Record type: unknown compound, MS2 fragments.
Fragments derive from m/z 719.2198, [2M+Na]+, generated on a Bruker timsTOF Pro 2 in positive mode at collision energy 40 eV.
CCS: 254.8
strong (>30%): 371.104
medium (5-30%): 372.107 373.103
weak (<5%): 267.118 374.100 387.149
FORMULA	C17H20N2O4S
SMILES	Cc1ccoc1C(=O)N1CCCc2ccc(S(=O)(=O)N(C)C)cc21
